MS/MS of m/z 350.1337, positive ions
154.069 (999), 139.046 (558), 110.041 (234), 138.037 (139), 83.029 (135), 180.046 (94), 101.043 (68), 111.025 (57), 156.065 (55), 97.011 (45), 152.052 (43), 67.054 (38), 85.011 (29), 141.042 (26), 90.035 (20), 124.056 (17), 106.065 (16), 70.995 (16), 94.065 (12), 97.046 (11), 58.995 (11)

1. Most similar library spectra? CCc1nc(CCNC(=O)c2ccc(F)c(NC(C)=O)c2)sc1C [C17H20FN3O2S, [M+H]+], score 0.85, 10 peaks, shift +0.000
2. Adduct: [M+H]+
3. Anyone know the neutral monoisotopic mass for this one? 349.1260
4. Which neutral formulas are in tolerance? C11H19F4N3O5 (+1.0 ppm), C17H20FN3O2S (+1.1 ppm), C10H20F4N5O2P (-7.6 ppm), C21H20NO2P (+9.3 ppm); 76 CHNOPSFCl formulas within 10 ppm
5. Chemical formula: C17H20FN3O2S
6. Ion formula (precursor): C17H21FN3O2S+
7. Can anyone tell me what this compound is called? 5-acetamido-N-[2-(4-ethyl-5-methyl-1,3-thiazol-2-yl)ethyl]-2-fluorobenzamide
8. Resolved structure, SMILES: CCc1nc(CCNC(=O)c2cc(NC(C)=O)ccc2F)sc1C
9. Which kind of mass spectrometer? Bruker timsTOF Pro 2
10. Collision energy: 60 eV
11. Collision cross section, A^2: 182.3
